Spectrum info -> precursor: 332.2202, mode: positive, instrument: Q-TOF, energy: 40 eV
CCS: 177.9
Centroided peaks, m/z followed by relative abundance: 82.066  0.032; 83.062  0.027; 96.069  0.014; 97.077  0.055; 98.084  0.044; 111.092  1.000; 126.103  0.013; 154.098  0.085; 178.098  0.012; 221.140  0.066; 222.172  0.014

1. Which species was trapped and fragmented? [M+H]+
2. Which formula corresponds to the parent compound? C16H25N7O
3. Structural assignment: CCc1nnc(CN2CCN(C)C(c3nc(C4CC4)no3)C2)n1C
